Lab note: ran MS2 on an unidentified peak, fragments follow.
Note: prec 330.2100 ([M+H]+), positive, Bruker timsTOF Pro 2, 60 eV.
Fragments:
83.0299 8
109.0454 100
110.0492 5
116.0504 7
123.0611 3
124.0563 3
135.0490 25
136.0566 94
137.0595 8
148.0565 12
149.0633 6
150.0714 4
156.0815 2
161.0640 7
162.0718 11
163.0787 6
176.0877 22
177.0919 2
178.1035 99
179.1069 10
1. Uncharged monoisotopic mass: 329.2016
2. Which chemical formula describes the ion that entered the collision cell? C18H25FN5+
3. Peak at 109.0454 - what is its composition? C7H6F+
4. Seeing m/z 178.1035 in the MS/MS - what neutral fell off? C7H12N4
5. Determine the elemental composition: C18H24FN5
6. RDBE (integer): 9
7. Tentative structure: Fc1cccc(N2CCCC2)c1CN1CCCC(c2nnc[nH]2)C1
